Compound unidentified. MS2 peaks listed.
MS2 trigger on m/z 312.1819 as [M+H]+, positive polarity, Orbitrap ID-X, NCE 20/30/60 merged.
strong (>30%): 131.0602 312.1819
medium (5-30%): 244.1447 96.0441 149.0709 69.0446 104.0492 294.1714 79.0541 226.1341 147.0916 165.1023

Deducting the [M+H]+ adduct from the precursor gives 312.1819 - 1.0073 = 311.1746 Da.
5 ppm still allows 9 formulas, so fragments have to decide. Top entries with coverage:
C17H21N5O 0.0 ppm, 100%
C9H25N7O3S +2.1 ppm, 30%
C14H22FN5O2 -3.6 ppm, 79%
Final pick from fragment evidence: C17H21N5O, at 0.0 ppm, RDBE 10.
Sub-formulas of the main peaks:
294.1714 C17H20N5+, loss of water (H2O)
244.1447 C14H18N3O+, loss of C3H4N2
226.1341 C14H16N3+, loss of C3H6N2O
149.0709 C8H9N2O+, loss of C9H13N3
131.0602 C8H7N2+, loss of C9H15N3O
104.0492 C7H6N+, loss of C10H16N4O
96.0441 C5H6NO+, loss of C12H16N4
79.0541 C6H7+, loss of C11H15N5O
69.0446 C3H5N2+, loss of C14H17N3O
Substructure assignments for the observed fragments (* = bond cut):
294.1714 *C1CC(Cn2cccn2)CC1NCc1cc2ccccn2n1
244.1447 *CC1CC(O)C(NCc2cc3ccccn3n2)C1
226.1341 *CC1CC(*)C(NCc2cc3ccccn3n2)C1
149.0709 *CC(CC(*)O)Cn1cccn1
Structure: OC1CC(Cn2cccn2)CC1NCc1cc2ccccn2n1 (C17H21N5O).
Similar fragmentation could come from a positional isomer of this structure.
